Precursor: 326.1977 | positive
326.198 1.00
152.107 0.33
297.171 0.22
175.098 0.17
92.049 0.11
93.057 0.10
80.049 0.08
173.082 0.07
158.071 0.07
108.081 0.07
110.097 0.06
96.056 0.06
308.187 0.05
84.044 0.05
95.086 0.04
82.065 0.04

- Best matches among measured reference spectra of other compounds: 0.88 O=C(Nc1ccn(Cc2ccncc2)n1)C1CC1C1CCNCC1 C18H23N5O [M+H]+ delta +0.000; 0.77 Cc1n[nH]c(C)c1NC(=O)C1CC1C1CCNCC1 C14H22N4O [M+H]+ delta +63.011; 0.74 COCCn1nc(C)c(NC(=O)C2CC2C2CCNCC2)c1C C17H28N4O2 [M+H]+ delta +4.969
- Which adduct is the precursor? [M+H]+
- Formulas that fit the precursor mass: C18H23N5O (+0.5 ppm), C16H28N3O2P (-4.6 ppm), C15H29F2NO2S (+5.3 ppm), C18H28FNOS (+8.8 ppm); 21 CHNOPSFCl formulas within 10 ppm
- Composition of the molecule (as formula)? C18H23N5O
- Determine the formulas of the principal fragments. 297.171 C17H21N4O+, 175.098 C9H11N4+, 152.107 C9H14NO+, 93.057 C6H7N+, 92.049 C6H6N+
- Suggested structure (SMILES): O=C(Nc1cnn(Cc2ccncc2)c1)C1CC1C1CCNCC1
- Instrument: Bruker timsTOF Pro 2
- Which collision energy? stepped 20/40/60 eV
- Collision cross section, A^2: 174.8
